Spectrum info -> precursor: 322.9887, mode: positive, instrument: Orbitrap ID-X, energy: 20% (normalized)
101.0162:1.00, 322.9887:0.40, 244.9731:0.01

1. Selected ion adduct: [M+H]+
2. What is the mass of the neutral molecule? 321.9815
3. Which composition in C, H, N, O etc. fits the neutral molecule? C13H7ClN2O4S
4. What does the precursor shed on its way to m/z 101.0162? C10H3ClO4
5. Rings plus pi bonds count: 11
6. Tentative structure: O=C(Nc1nccs1)c1c(O)c2cc(Cl)ccc2oc1=O
